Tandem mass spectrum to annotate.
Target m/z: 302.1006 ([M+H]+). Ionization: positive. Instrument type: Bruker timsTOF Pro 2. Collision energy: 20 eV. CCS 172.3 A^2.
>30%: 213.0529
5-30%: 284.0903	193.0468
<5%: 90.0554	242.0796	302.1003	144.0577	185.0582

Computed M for [M+H]+: 302.1006 - 1.0073 = 301.0933
Note: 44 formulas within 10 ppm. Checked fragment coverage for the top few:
C9H12FN7O4 -0.5 ppm, 100%
C11H15F4NO4 -1.3 ppm, 100%
C14H14F3NO3 +2.5 ppm, 100%
C12H11N7O3 +3.3 ppm, 100%
Although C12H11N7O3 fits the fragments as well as C14H14F3NO3 does, the formula is C14H14F3NO3 (+2.5 ppm, RDBE 7).
Fragment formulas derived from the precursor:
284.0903 C14H13F3NO2+, loss of water (H2O)
242.0796 C12H11F3NO+, loss of acetic acid (C2H4O2)
213.0529 C11H8F3O+, loss of C3H7NO2
90.0554 C3H8NO2+, loss of C11H7F3O
Proposed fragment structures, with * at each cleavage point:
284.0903 *C(=O)CCNC(=O)C1CC1c1cccc(C(F)(F)F)c1
242.0796 *CNC(=O)C1CC1c1cccc(C(F)(F)F)c1
213.0529 *C(=O)C1CC1c1cccc(C(F)(F)F)c1
90.0554 *NCCC(=O)O
Output: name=3-({2-[3-(trifluoromethyl)phenyl]cyclopropyl}formamido)propanoic acid; formula=C14H14F3NO3; smiles=O=C(O)CCNC(=O)C1CC1c1cccc(C(F)(F)F)c1
Why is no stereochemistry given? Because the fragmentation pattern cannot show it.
